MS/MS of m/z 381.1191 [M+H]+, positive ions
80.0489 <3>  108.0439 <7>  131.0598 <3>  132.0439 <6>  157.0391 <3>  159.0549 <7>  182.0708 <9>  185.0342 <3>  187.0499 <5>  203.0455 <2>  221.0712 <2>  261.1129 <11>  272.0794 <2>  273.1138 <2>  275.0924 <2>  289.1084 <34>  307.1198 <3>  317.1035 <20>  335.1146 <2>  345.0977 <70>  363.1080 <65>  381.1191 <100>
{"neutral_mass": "380.1121", "formula": "C19H16N4O5", "precursor_ion": "C19H17N4O5+", "smiles": "O=C(O)Cc1ccc(Nc2nccc(Nc3ccc(O)c(C(=O)O)c3)n2)cc1", "instrument": "Orbitrap ID-X", "collision_energy": "merged NCE 20/30/60"}
